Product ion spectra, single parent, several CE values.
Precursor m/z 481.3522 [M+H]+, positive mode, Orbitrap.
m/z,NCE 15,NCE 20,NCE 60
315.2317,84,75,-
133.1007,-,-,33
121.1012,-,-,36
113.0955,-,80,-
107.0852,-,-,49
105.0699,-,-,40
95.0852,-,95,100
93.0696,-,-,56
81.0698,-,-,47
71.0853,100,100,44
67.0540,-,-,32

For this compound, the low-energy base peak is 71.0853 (C5H11+) and the high-energy base peak is 95.0852 (C7H11+).
Q: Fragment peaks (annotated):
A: 315.2317 C21H31O2+; 133.1007 C10H13+; 121.1012 C9H13+; 113.0955 C7H13O+; 107.0852 C8H11+; 105.0699 C8H9+; 95.0852 C7H11+; 93.0696 C7H9+
Q: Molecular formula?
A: C28H48O6
Q: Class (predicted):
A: Steroids and steroid derivatives / Steroid lactones
Q: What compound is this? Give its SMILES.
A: CC(C)C(C)C(O)C(O)C(C)C1CCC2C3COC(=O)C4CC(O)C(O)CC4(C)C3CCC12C
